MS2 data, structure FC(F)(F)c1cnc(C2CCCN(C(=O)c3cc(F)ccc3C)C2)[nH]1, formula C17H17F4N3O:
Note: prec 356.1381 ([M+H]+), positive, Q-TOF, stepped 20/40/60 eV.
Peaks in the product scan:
     Ion m/z    Intensity
    137.0406        100.0
    356.1390         91.9
    109.0454         59.6
     83.0295          6.4
    336.1327          2.1
